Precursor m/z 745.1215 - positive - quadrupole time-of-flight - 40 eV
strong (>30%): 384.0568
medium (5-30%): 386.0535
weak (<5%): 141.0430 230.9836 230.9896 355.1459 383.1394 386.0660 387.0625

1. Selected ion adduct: [2M+Na]+
2. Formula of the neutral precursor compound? C15H15N5O2S2
3. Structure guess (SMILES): Cn1c(CSc2nnc(Nc3ccccc3)s2)cc(=O)n(C)c1=O
